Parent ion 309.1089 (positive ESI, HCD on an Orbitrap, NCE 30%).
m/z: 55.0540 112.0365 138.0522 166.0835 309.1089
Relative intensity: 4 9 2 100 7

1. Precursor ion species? [M+H]+
2. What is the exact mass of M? 308.1016
3. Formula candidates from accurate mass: C12H16ClF3N4 (+0.2 ppm), C10H12F4N6O (+2.4 ppm), C8H18F2N2O8 (-4.9 ppm); 27 CHNOPSFCl formulas within 5 ppm
4. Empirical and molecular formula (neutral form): C12H16ClF3N4
5. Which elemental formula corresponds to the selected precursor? C12H17ClF3N4+
6. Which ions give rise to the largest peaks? 166.0835 C7H11F3N+; 112.0365 C3H5F3N+; 55.0540 C4H7+
7. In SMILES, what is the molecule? CN(c1ncc(Cl)cn1)C1CCN(CC(F)(F)F)CC1
8. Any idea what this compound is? 5-chloro-N-methyl-N-[1-(2,2,2-trifluoroethyl)piperidin-4-yl]pyrimidin-2-amine
